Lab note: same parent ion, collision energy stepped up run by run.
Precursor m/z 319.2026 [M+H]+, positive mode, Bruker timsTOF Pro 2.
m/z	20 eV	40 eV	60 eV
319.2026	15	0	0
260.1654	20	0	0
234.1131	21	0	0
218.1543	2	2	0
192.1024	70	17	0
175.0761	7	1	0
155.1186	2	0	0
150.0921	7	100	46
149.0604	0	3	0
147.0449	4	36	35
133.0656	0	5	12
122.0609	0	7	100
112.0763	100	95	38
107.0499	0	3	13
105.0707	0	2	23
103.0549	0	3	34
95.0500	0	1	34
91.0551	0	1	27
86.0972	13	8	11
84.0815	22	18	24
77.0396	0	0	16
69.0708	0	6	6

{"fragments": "260.1654 C16H22NO2+; 234.1131 C13H16NO3+; 192.1024 C11H14NO2+; 150.0921 C9H12NO+; 147.0449 C9H7O2+; 133.0656 C9H9O+; 112.0763 C6H10NO+; 107.0499 C7H7O+", "formula": "C18H26N2O3", "smiles": "CCOc1ccccc1C(CC(=O)N1CCCCC1)NC(C)=O"}
